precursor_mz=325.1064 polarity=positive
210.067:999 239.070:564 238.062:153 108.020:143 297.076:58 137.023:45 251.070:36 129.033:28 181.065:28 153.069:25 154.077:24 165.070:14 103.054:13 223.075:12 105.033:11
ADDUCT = [M+H]+
FORMULA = C19H16O5
FRAGMENTS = 239.070 C15H11O3+, 238.062 C15H10O3+, 210.067 C14H10O2+
NAME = Efloxate
SMILES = c1(=O)cc(-c2ccccc2)oc2cc(OCC(=O)OCC)ccc12
INSTRUMENT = Orbitrap ID-X
COLLISION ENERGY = NCE 60
